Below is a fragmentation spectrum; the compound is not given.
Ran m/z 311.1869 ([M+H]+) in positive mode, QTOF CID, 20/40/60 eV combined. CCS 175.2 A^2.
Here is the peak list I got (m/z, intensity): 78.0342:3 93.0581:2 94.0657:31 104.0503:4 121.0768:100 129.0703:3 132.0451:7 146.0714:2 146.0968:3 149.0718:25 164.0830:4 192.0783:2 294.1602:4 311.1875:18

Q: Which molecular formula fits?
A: C18H22N4O
Q: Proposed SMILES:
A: NC(Cc1ccccn1)C(=O)NC1CNCC1c1ccccc1
Q: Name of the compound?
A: (2R)-2-amino-N-[(3RS,4SR)-4-phenylpyrrolidin-3-yl]-3-(pyridin-2-yl)propanamide
